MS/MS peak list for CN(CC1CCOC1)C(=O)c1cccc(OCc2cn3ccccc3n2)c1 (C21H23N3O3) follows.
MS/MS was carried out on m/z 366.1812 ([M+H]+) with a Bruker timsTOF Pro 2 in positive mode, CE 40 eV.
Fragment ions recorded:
Mz 105.046 | int 93
Mz 131.061 | int 999
Mz 195.093 | int 83
Mz 223.088 | int 177
Mz 234.079 | int 61
Mz 251.083 | int 193
Ion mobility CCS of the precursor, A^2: 185.1
